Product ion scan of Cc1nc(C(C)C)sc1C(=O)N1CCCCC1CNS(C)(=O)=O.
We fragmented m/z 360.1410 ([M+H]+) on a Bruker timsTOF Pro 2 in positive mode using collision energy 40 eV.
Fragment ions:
S (above 30% of base peak): 168.0484 [C8H10NOS+]; 140.0536 [C7H10NS+] | M (5-30%): 141.1031 [C7H13N2O+]; 142.0694 [C7H12NS+] | W (below 5%): 127.0459 [C6H9NS+]; 360.1425 [C15H26N3O3S2+]; 219.0808 [C8H15N2O3S+]
CCS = 179.2
